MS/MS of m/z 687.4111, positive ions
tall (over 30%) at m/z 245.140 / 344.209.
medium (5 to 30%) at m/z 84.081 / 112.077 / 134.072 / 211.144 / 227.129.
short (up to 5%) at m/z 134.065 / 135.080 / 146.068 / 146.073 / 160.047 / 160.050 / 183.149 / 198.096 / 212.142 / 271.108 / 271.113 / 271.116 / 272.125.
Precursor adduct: [2M+H]+
Which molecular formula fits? C18H25N5O2
Formula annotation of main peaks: 344.209 C18H26N5O2+, 245.140 C13H17N4O+, 227.129 C13H15N4+, 211.144 C11H19N2O2+, 134.072 C7H8N3+, 112.077 C6H10NO+, 84.081 C5H10N+
Are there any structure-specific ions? 84.081 = tetrahydropyridinium (piperidine type)
Putative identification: N3-(1H-1,3-benzodiazol-4-yl)-N1-(2-methylpropyl)piperidine-1,3-dicarboxamide
Q: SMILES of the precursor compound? CC(C)CNC(=O)N1CCCC(C(=O)Nc2cccc3[nH]cnc23)C1
MS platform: Bruker timsTOF Pro 2
CE: stepped 20/40/60 eV
Collision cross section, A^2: 267.7
